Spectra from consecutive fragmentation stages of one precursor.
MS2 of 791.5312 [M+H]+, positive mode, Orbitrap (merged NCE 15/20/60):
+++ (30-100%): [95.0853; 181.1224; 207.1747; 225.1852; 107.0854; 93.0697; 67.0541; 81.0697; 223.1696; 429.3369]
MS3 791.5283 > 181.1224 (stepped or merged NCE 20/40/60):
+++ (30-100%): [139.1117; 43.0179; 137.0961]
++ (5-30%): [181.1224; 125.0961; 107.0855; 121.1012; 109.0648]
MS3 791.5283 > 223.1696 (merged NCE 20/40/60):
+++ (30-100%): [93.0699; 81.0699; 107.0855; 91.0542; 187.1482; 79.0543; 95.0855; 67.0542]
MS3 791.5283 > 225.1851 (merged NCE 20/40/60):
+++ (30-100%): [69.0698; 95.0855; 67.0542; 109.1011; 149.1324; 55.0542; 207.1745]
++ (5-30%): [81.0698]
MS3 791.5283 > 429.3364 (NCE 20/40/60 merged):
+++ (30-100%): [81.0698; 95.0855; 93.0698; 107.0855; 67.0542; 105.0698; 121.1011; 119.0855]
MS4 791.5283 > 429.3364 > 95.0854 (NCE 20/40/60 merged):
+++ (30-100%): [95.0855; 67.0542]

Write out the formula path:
C45H75O11+ -(C34H58O9)-> C11H17O2+
- Formula: C45H74O11
- Structure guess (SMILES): CCC1C=CC=CCC(C)C(O)C(C)(O)C(=O)C(C)C(O)C(C)C(=O)C(C)C(O)C(C)C=CC(=O)OC2C(C)C(CC1)OC1(CCC(C)C(CC(C)O)O1)C2C
- Name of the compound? Oligomycin A
- Occurs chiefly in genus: Streptomyces
